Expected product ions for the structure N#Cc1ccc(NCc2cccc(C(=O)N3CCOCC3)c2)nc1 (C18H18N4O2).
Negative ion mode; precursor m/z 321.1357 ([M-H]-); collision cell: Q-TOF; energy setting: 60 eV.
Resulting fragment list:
dominant (over 30%)	116.0259 [C6H2N3-]	118.0416 [C6H4N3-]
intermediate (5 to 30%)	91.0310 [C5H3N2-]
minor (up to 5%)	89.0153 [C5HN2-]	103.0306 [C6H3N2-]	190.0542 [C13H6N2-]
